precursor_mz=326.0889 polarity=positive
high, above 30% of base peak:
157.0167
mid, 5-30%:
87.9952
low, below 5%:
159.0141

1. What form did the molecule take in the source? [M+H]+
2. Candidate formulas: C10H14F3N5O2S (-1.3 ppm), C13H16N3O5P (-3.5 ppm), C12H15ClF3N3O2 (+3.5 ppm), C10H17F2N5OS2 (-8.1 ppm), C10H9F2N9O2 (-9.5 ppm); 64 CHNOPSFCl formulas within 10 ppm
3. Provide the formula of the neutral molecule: C12H15ClF3N3O2
4. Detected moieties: amide, alcohol, piperidine, pyrazole, trifluoromethyl, aryl chloride
5. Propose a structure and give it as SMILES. Cc1c(Cl)c(C(=O)N2CCCC(O)(C(F)(F)F)C2)nn1C
6. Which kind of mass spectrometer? Bruker timsTOF Pro 2
7. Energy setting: 60 eV
8. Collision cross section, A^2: 162.5
